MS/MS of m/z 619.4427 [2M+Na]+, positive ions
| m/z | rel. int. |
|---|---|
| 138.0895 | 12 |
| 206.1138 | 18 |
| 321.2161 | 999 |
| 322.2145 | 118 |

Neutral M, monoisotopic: 298.2256. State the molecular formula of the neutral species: C16H30N2O3. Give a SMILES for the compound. CCC1(CC)C(NC(=O)N2CCCC(CO)C2)CC1OC. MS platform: Bruker timsTOF Pro 2. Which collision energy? 40 eV. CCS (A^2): 254.7.
